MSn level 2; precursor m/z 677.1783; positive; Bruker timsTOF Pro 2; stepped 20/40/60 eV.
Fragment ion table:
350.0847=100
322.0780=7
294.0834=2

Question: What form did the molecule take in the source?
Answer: [2M+Na]+
Question: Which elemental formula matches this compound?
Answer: C13H12F3N5O2
